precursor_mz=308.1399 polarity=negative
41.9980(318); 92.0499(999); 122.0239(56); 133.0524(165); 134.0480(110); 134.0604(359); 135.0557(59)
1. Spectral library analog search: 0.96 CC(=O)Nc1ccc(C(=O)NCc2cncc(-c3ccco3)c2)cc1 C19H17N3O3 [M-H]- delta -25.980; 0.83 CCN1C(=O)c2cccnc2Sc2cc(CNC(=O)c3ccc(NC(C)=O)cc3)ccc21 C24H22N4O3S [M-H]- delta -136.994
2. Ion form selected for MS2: [M-H]-
3. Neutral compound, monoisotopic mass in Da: 309.1477
4. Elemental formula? C18H19N3O2
5. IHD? 11
6. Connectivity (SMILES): CC(=O)Nc1ccc(C(=O)NCc2ccc(C3CC3)nc2)cc1
7. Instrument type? Orbitrap ID-X
8. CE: NCE 60
